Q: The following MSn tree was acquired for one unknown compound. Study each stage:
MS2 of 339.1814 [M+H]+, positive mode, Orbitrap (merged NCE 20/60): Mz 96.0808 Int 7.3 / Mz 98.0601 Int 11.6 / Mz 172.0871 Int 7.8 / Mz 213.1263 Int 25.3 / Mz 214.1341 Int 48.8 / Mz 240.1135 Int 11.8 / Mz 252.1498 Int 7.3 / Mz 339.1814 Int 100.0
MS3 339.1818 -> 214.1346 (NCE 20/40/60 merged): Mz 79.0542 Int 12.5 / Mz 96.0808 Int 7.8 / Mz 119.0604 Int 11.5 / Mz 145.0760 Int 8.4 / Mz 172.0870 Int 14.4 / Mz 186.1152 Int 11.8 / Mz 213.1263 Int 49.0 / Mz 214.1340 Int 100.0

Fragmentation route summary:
C19H23N4O2+ -(C6H7NO2)-> C13H16N3+
{"formula": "C19H22N4O2", "smiles": "O=C1CCCC(C(=O)Nc2ccc(-c3ncc4n3CCCC4)cc2)N1"}
